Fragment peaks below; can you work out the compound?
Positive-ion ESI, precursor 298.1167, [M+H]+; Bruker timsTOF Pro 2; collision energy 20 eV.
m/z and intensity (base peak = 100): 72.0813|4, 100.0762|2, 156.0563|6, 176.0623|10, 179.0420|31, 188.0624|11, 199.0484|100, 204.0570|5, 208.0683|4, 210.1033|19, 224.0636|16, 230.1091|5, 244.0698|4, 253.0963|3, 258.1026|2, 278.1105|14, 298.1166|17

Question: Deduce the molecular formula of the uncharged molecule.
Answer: C14H14F3N3O
Question: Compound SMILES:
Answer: N#Cc1cc(NCC(=O)NCC2CC2)ccc1C(F)(F)F
